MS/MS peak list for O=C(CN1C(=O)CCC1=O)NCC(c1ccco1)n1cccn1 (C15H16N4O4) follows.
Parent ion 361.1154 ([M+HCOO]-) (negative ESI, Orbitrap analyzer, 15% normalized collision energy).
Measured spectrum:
ion at 44.998, 74
ion at 155.045, 11
ion at 315.109, 100 C15H15N4O4-
